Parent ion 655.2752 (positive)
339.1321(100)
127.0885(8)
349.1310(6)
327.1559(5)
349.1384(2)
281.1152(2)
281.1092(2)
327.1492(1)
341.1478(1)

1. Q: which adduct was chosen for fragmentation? [2M+Na]+
2. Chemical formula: C17H20N2O4
3. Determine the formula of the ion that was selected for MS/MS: C34H40N4NaO8+
4. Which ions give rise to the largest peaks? 339.1321 C17H20N2NaO4+
5. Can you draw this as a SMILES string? COc1cc(C)cc2c(C)c(C(=O)N3CC(=O)NC(C)C3)oc12
6. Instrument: Bruker timsTOF Pro 2
7. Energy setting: 20/40/60 eV combined
8. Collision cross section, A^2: 238.7
